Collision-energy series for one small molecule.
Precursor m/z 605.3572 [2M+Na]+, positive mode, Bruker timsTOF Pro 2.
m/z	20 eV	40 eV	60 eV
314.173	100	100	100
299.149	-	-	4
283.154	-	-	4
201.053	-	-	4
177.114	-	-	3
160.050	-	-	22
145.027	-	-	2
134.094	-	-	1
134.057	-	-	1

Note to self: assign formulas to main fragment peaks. 314.173 C17H25NNaO3+, 160.050 C8H9NaO2+. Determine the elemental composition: C17H25NO3. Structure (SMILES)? COc1cc(C)ccc1OCC(=O)NC1CCCCCC1.
